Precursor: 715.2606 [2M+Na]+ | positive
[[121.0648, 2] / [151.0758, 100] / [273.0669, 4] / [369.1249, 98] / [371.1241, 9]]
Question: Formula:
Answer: C18H22N2O3S
Question: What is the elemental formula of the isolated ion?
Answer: C36H44N4NaO6S2+
Question: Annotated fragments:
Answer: 273.0669 C12H14N2NaO2S+, 151.0758 C9H11O2+
Question: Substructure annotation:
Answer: amide; methoxy; benzene ring; thiazole
Question: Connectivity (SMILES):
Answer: COc1ccc(CN(C(=O)CC2CCC2)c2nccs2)c(OC)c1
Question: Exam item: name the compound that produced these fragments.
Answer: 2-cyclobutyl-N-[(2,4-dimethoxyphenyl)methyl]-N-(1,3-thiazol-2-yl)acetamide
Question: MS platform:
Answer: Bruker timsTOF Pro 2
Question: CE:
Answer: 40 eV
Question: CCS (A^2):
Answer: 266.9
